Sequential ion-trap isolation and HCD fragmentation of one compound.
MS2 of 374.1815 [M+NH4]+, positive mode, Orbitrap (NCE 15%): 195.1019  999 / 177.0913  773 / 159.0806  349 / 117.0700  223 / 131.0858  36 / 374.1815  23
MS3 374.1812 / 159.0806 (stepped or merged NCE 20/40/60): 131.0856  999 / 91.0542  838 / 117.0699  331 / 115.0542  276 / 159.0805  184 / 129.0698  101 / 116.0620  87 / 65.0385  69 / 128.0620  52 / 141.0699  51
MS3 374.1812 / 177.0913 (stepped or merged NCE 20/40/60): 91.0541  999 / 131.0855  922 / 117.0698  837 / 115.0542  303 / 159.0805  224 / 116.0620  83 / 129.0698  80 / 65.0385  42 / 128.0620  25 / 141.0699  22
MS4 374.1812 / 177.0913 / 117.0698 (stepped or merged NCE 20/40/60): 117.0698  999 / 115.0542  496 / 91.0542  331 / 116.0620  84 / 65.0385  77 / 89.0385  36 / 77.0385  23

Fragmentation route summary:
C17H28NO8+, minus C6H17NO7 gives C11H11O+
C17H28NO8+, minus C6H15NO6 gives C11H13O2+, minus C2H4O2 gives C9H9+
What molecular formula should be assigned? C17H24O8
Any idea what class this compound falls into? Fatty acyl glycosides
Give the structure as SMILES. O=C(O)CC(CCc1ccccc1)OC1OC(CO)C(O)C(O)C1O
